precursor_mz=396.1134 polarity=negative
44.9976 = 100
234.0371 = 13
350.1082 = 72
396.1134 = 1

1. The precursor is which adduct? [M+HCOO]-
2. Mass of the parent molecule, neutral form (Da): 351.1165
3. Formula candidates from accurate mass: C12H22ClF4N3S (-2.0 ppm), C9H23ClFN5O4S (+2.5 ppm), C14H20ClF2N3O3 (-2.6 ppm), C15H18FN5O2S (-3.8 ppm); 35 CHNOPSFCl formulas within 5 ppm
4. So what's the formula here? C15H18FN5O2S
5. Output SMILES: COCCNC(=O)CSc1nnc2n1CCN2c1ccc(F)cc1
6. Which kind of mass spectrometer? Orbitrap ID-X
7. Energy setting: NCE 15
